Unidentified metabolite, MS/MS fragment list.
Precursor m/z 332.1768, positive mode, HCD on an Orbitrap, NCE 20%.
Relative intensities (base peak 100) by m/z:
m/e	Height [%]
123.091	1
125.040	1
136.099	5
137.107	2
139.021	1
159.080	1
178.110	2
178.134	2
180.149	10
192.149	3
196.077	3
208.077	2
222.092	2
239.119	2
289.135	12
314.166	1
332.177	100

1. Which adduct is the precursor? [M+H]+
2. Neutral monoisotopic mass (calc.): 331.1696
3. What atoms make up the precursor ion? C18H23FN3O2+
4. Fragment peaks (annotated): 289.135 C16H18FN2O2+; 180.149 C10H18N3+; 136.099 C8H12N2+
5. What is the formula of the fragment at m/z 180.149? C10H18N3+
6. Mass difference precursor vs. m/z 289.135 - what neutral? C2H5N
7. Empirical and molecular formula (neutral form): C18H22FN3O2
8. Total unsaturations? 9
9. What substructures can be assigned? amide; tertiary amine; nitrile; benzene ring; piperazine; aryl fluoride
10. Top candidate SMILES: c1(OCC(=O)N2CCN(C3CCC(C#N)C3)CC2)ccc(F)cc1
